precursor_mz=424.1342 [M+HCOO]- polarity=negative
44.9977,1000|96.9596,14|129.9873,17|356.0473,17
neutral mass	379.1366
formula	C18H22FN3O3S
groups	amide, sulfone, benzene ring, pyrazole, aryl fluoride
smiles	c1cccc(CCC(=O)N2CCCS(=O)(=O)CC2c2cnn(C)c2)c1F
name	4-[3-(2-fluorophenyl)propanoyl]-3-(1-methyl-1H-pyrazol-4-yl)-1lambda6,4-thiazepane-1,1-dione
instrument	Orbitrap ID-X
collision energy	NCE 15/20/60 merged
